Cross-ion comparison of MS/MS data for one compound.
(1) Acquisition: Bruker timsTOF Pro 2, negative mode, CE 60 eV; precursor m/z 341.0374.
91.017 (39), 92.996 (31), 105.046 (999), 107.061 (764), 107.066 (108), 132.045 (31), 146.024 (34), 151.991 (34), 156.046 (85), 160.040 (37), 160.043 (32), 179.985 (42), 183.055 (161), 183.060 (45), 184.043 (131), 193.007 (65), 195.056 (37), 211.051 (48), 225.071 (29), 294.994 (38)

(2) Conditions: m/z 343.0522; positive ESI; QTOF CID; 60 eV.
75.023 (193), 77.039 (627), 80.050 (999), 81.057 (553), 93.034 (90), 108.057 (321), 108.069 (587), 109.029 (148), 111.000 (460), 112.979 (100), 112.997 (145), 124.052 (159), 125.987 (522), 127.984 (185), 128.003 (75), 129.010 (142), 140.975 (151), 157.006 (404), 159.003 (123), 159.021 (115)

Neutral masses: 342.0447 from 341.0374 as [M-H]-; 342.0449 from 343.0522 as [M+H]+.
Question: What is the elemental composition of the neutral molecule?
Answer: C14H15ClN2O4S
Question: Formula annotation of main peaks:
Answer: from the [M-H]- precursor, 294.994 C12H8ClN2O3S-; 107.061 C6H7N2-; 105.046 C6H5N2-
Question: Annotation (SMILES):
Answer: COc1cc(S(=O)(=O)Nc2cc(C)ccn2)c(OC)cc1Cl
